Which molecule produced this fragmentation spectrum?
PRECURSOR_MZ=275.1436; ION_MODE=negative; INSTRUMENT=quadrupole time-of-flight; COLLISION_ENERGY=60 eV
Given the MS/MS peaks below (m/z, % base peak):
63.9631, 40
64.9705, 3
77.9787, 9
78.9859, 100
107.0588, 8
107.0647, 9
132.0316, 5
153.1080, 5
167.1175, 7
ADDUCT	[M-H]-
FORMULA	C12H24N2O3S
SMILES	CC1CCCNC1CNC(=O)CS(=O)(=O)C(C)C
